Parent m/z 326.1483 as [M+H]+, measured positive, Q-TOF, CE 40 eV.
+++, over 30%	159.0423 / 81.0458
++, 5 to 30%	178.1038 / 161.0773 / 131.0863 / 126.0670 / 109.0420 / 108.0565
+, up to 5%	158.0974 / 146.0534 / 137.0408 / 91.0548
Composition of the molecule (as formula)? C16H18F3N3O
Connectivity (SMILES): CCC(Cc1ccccc1C(F)(F)F)NC(=O)Cc1ncc[nH]1
